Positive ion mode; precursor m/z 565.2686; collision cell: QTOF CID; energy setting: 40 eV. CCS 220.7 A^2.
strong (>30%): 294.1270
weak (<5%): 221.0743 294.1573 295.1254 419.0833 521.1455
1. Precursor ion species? [2M+Na]+
2. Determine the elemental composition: C14H19F2NO2
3. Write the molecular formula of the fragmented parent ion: C28H38F4N2NaO4+
4. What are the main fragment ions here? 294.1270 C14H19F2NNaO2+
